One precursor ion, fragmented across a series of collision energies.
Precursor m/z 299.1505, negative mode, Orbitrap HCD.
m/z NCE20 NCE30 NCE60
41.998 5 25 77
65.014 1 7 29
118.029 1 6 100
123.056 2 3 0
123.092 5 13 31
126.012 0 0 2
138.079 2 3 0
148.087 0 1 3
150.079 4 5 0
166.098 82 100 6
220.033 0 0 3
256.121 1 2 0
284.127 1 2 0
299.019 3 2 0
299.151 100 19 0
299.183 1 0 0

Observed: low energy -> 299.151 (C16H19N4O2-) base peak; high energy -> 118.029 (C7H4NO-) base peak.
1. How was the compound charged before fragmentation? [M-H]-
2. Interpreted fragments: 166.098 C8H12N3O-; 123.092 C7H11N2-; 118.029 C7H4NO-; 65.014 C3HN2-; 41.998 CNO-
3. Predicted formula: C16H20N4O2
4. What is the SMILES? c1(C(C)(C)C)cc(C(=O)NN=Cc2ccc(OC)cc2)n[nH]1
